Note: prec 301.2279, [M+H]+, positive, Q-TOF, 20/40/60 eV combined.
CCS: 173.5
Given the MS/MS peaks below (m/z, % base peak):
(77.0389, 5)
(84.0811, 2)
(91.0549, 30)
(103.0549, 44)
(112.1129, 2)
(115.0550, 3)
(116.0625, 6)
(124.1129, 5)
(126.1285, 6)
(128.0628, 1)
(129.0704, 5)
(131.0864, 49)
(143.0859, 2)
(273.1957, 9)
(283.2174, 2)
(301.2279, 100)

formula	C19H28N2O
smiles	CCCN1CCC(CNC(=O)C2(c3ccccc3)CCC2)C1
name	1-phenyl-N-[(1-propylpyrrolidin-3-yl)methyl]cyclobutane-1-carboxamide
